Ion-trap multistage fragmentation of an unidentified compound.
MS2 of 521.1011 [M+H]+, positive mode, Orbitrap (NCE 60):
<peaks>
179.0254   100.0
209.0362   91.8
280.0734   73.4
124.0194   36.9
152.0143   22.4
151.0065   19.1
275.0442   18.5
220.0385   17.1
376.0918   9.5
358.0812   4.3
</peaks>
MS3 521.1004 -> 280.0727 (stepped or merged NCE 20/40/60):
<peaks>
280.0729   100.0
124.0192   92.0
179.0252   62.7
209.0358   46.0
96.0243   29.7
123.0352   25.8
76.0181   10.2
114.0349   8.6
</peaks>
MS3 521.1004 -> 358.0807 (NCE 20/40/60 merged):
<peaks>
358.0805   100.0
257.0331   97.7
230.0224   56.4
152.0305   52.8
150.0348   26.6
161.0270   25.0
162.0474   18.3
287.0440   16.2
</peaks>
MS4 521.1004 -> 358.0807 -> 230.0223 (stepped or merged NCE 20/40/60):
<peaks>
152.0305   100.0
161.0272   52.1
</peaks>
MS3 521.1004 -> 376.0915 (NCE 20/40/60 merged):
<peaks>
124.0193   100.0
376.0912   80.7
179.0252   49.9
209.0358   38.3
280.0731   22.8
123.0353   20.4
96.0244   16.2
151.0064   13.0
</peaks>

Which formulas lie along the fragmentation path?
C21H19ClF5N4O4+ -(C9H8ClF4N)-> C12H11FN3O4+
C21H19ClF5N4O4+ -(C6H5ClFN)-> C15H14F4N3O4+
Elemental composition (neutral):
C21H18ClF5N4O4
Compound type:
Benzene and substituted derivatives / Anilides
Structure, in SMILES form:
CCn1c(CO)nn(-c2cc(OC(C)C(F)(F)F)c(C(=O)Nc3c(F)cccc3Cl)cc2F)c1=O
